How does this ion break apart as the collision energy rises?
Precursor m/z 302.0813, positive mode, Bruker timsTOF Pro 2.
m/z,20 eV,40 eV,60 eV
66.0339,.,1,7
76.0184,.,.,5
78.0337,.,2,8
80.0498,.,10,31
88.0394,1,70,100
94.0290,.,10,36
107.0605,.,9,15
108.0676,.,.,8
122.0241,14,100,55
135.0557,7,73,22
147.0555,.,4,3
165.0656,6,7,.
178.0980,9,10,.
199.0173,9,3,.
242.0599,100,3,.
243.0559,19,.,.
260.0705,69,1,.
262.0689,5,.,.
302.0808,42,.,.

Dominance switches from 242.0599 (C9H12N3O3S+) to 88.0394 (C3H6NO2+) across the collision energy range.
Adduct: [M+H]+
Fragments: 260.0705 C9H14N3O4S+, 242.0599 C9H12N3O3S+, 135.0557 C7H7N2O+, 107.0605 C6H7N2+, 88.0394 C3H6NO2+, 80.0498 C5H6N+
Formula: C11H15N3O5S
Smiles: CNS(=O)(=O)c1ccc(C(=O)NCCOC(C)=O)cn1
